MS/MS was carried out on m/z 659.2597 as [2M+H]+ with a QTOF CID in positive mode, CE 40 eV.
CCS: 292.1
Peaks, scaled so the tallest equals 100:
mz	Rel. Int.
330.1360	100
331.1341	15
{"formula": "C19H15N5O", "fragments": "330.1360 C19H16N5O+"}
